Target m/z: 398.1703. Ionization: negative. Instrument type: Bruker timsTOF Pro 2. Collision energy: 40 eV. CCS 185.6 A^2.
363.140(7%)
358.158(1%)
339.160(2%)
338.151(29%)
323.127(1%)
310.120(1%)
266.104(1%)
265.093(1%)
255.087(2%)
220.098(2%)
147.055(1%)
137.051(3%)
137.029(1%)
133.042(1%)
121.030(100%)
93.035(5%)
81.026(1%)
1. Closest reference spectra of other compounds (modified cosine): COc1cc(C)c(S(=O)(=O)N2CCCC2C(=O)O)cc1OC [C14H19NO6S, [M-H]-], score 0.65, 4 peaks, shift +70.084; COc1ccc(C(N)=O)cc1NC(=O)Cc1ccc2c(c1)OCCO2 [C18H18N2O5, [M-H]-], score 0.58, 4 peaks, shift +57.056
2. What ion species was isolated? [M-H]-
3. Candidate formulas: C19H24F3N3O3 (+1.5 ppm), C19H27F2N3O2S (-4.1 ppm), C13H25F3N7O2P (+4.1 ppm), C11H26FN9O4S (-9.2 ppm); 91 CHNOPSFCl formulas within 10 ppm
4. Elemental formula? C19H24F3N3O3
5. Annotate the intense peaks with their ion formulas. 363.140 C18H19F2N3O3-, 338.151 C19H20N3O3-, 121.030 C7H5O2-
6. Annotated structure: COc1ccc(CN2CCOCC2c2c(C)nn(CC(F)(F)F)c2C)cc1O
